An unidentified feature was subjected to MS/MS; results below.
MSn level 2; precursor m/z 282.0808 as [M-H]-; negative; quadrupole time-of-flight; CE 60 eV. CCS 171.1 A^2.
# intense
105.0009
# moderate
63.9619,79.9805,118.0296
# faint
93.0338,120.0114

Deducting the [M-H]- adduct from the precursor gives 282.0808 + 1.0073 = 283.0881 Da.
There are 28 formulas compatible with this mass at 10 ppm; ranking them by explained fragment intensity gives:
C13H17NO4S +0.9 ppm, 100%
C10H18FNO5S -3.2 ppm, 88%
C8H18ClN5O2S +3.9 ppm, 88%
C7H18N5O3PS +4.5 ppm, 88%
Final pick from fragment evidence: C13H17NO4S, at +0.9 ppm, RDBE 6.
Formulas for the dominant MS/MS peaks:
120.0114 C3H6NO2S-, loss of C10H10O2
118.0296 C7H4NO-, loss of C6H12O3S
105.0009 C3H5O2S-, loss of C10H11NO2
93.0338 C6H5O-, loss of C7H11NO3S
79.9805 H2NO2S-, loss of C13H14O2
63.9619 O2S-, loss of C13H16NO2
Bond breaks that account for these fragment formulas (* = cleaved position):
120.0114 *NS(=O)(=O)C1CC1
105.0009 *S(=O)(=O)C1CC1
93.0338 *Oc1ccccc1*
79.9805 *NS(*)(=O)=O
It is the C13H17NO4S compound drawn as O=S(=O)(NC1c2ccccc2OCC1CO)C1CC1.
